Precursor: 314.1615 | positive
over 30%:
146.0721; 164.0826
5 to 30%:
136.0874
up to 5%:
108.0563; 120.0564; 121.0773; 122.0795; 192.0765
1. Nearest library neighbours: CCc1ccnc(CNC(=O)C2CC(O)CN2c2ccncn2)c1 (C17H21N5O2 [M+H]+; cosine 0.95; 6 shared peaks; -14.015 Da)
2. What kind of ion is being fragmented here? [M+H]+
3. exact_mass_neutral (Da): 313.1539
4. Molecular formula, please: C16H19N5O2
5. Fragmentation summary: 164.0826 C8H10N3O+; 146.0721 C8H8N3+; 136.0874 C7H10N3+; 108.0563 C5H6N3+
6. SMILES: Cc1ccnc(CNC(=O)C2CC(O)CN2c2ccncn2)c1
7. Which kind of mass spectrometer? Bruker timsTOF Pro 2
8. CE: 40 eV
9. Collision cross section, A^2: 172.9
